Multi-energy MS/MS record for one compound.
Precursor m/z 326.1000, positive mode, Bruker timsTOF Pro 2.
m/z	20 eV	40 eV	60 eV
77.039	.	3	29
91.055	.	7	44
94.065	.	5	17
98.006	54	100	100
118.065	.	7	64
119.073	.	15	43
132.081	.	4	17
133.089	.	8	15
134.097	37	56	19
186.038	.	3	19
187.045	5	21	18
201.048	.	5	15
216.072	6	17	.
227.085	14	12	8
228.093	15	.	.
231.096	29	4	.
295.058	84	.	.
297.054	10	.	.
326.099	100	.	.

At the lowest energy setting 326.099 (C14H20N3O2S2+) is the base peak; at the highest, 98.006 (C4H4NS+) is.
adduct	[M+H]+
fragments	295.058 C13H15N2O2S2+; 228.093 C10H16N2O2S+; 227.085 C10H15N2O2S+; 134.097 C9H12N+; 133.089 C9H11N+; 132.081 C9H10N+; 119.073 C8H9N+; 118.065 C8H8N+
formula	C14H19N3O2S2
smiles	Cc1ccc(S(=O)(=O)N(C)Cc2nccs2)cc1N(C)C
